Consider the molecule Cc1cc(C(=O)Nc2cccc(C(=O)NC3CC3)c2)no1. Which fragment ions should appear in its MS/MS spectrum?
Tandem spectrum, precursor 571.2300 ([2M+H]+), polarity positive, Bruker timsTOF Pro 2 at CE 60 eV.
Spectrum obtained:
peak_mz: 110.024 145.076 146.024 173.072 201.066 229.061
Int.: 2 7 41 14 4 100
ion: [C5H4NO2+] [C9H9N2+] [C8H4NO2+] [C10H9N2O+] [C11H9N2O2+] [C12H9N2O3+]
